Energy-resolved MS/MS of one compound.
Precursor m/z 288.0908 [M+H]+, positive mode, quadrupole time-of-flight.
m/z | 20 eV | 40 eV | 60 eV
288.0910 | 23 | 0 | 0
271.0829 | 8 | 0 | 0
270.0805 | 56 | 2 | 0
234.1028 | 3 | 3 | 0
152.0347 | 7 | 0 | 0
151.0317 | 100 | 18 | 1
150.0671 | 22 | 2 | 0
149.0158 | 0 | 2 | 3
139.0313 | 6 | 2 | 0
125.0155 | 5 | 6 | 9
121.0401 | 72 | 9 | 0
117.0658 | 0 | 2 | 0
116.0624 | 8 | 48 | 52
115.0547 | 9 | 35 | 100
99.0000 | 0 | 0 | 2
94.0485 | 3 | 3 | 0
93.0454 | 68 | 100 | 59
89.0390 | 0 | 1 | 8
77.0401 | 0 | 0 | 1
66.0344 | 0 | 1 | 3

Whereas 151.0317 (C9H8Cl+) is the most intense fragment under gentle conditions, 115.0547 (C9H7+) prevails under harsh ones.
Fragments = 270.0805 C15H13ClN3+; 151.0317 C9H8Cl+; 121.0401 C6H5N2O+; 116.0624 C9H8+; 115.0547 C9H7+; 93.0454 C5H5N2+
Formula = C15H14ClN3O
Smiles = Cc1cnc(C(=O)NC2CC2c2cccc(Cl)c2)cn1
